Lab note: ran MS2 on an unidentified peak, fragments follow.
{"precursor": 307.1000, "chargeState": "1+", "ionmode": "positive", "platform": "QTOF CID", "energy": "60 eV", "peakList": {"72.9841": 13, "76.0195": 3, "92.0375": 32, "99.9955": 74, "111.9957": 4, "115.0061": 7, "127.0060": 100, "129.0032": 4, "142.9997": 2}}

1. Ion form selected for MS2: [M+H]+
2. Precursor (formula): C11H20ClN4O2S+
3. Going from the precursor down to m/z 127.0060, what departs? C6H16N2O2S
4. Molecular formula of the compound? C11H19ClN4O2S
5. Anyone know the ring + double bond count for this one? 4
6. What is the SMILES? CC(C)C(C)(CN)NS(=O)(=O)c1cc(Cl)cnc1N
